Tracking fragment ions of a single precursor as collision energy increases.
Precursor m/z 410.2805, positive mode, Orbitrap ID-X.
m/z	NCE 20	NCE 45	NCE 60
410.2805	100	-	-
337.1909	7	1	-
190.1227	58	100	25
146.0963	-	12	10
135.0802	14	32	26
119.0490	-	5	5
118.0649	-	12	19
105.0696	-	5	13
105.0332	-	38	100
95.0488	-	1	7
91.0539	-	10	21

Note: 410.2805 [C25H36N3O2+] is the top peak at low CE, replaced by 105.0332 [C7H5O+] once the energy is high.
{"adduct": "[M+H]+", "formula": "C25H35N3O2", "smiles": "CCN(CC)Cc1ccc(C(=O)N(CCc2ccccc2OC)C2CCNC2)cc1"}
